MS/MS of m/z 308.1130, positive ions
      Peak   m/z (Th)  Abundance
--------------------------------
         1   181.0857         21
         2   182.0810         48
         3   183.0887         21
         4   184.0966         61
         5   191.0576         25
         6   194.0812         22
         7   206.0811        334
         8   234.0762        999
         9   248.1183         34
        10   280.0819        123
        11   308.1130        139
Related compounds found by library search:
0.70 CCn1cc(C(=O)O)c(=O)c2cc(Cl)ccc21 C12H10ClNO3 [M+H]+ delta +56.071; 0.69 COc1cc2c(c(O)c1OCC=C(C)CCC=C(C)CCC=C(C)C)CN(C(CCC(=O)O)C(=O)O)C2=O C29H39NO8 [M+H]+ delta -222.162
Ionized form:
[M+H]+
What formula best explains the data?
C15H17NO6
Tentative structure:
O(CC)C(=O)c1cc(-c2c(OC)cc(OC)cc2OC)no1
Instrument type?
Orbitrap ID-X
Energy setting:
NCE 30%
